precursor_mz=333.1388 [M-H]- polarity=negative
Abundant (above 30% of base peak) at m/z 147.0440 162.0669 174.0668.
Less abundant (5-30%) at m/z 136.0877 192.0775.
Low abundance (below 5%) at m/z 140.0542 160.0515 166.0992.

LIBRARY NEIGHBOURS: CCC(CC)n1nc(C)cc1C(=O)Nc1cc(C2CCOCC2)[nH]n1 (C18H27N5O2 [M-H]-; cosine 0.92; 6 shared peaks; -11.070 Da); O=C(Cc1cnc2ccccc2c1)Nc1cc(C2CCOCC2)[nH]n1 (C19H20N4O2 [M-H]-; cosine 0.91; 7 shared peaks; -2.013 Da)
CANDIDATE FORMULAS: C16H22N4O2S (-0.8 ppm), C17H28Cl2O2 (-1.7 ppm), C12H25ClF2N2O4 (-3.0 ppm), C16H19FN4O3 (+5.9 ppm); 53 CHNOPSFCl formulas within 10 ppm
FORMULA: C16H22N4O2S
GROUPS: amide; pyrazole; thiazole
SMILES: O=C(Nc1cc(C2CCOCC2)[nH]n1)c1csc(C(C)(C)C)n1
INSTRUMENT: Bruker timsTOF Pro 2
COLLISION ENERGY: 60 eV
CCS: 217.0
